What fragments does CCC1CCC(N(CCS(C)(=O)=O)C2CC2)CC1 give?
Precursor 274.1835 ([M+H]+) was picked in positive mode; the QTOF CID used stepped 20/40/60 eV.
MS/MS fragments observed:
69.0706; 3 | 84.0817; 8 | 95.0167; 2 | 107.0168; 2 | 111.1175; 8 | 164.0745; 100 | 274.1839; 72
